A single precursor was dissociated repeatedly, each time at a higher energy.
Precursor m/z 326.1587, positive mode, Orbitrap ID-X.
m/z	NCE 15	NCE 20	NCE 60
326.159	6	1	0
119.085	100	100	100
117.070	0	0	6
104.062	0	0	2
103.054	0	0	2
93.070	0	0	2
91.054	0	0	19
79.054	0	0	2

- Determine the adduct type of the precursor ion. [M+H]+
- Exercise: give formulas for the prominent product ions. 119.085 C9H11+, 91.054 C7H7+
- Give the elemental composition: C15H18F3N5
- Connectivity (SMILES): Cc1cccc(C)c1Cn1nnc(C2(C(F)(F)F)CCCN2)n1
